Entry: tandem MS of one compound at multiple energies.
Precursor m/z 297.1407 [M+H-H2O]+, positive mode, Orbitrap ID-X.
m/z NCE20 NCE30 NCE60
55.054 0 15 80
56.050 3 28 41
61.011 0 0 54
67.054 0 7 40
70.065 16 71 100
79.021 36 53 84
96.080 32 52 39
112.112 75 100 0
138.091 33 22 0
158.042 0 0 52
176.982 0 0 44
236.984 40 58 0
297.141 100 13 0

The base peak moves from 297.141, C15H19F2N2O2+, at the lowest energy to 70.065, C4H8N+, at the highest.
FRAGMENTS: 158.042 C7H6F2NO+; 138.091 C8H12NO+; 112.112 C7H14N+; 96.080 C6H10N+; 70.065 C4H8N+; 67.054 C5H7+; 56.050 C3H6N+; 55.054 C4H7+
FORMULA: C15H20F2N2O3
SMILES: CCC1(O)CCN(C(=O)Nc2cc(F)c(F)cc2OC)CC1
